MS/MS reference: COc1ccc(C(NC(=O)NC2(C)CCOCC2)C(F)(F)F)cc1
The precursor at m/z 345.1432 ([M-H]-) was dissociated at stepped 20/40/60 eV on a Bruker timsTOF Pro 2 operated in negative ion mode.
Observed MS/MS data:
mass/charge	rel. int.
164.0517	100
345.1446	58
102.0350	48
149.0282	35
184.0573	31
275.1407	22
191.0270	11
134.0595	9
CCS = 181.2
